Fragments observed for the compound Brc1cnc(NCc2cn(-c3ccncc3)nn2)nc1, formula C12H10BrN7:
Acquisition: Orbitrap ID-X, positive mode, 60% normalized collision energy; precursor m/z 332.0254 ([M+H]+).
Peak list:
abundant (>30%):
78.0337 [C5H4N+], 104.0493, 119.0602, 131.0602
less abundant (5-30%):
79.0415 [C5H5N+], 95.0602, 174.9500, 209.9660
